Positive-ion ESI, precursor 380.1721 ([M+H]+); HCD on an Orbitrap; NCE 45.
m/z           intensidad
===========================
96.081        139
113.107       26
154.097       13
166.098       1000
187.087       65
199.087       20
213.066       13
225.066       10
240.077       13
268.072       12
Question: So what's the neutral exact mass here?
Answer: 379.1644
Question: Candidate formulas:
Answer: C20H21N5O3 (+1.0 ppm), C13H27ClN7O2P (-1.1 ppm), C14H27Cl2N7O (-1.6 ppm), C11H28Cl2FN7O2 (-4.6 ppm); 38 CHNOPSFCl formulas within 5 ppm
Question: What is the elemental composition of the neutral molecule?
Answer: C20H21N5O3
Question: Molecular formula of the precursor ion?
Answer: C20H22N5O3+
Question: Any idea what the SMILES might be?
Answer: c1(Oc2ccncc2NC(=O)Cn2nc3n(c2=O)CCCCC3)ccccc1
